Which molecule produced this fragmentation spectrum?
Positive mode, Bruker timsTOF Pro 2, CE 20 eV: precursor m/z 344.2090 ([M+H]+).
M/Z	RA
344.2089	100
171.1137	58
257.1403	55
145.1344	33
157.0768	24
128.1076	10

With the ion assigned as [M+H]+, the free molecule has mass 344.2090 - 1.0073 = 343.2017.
10 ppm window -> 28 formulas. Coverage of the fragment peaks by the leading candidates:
C15H26FN5O3 -0.7 ppm, 100%
C16H30N3O3P -2.2 ppm, 87%
C18H25N5O2 +2.6 ppm, 100%
C17H30ClN3O2 -2.7 ppm, 87%
Tie-break: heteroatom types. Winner C18H25N5O2 (+2.6 ppm, RDBE 9); runner-up C15H26FN5O3 needs more element kinds.
Diagnostic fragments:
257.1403 C14H17N4O+, loss of morpholine (C4H9NO)
171.1137 C8H15N2O2+, loss of C10H11N3
157.0768 C10H9N2+, loss of C8H17N3O2
145.1344 C7H17N2O+, loss of C11H9N3O
128.1076 C7H14NO+, loss of C11H12N4O
Conclusion: 1-[2-(morpholin-4-yl)propyl]-3-{[4-(1H-pyrazol-5-yl)phenyl]methyl}urea, C18H25N5O2, C1COCCN1C(C)CNC(=O)NCc1ccc(-c2ccn[nH]2)cc1.
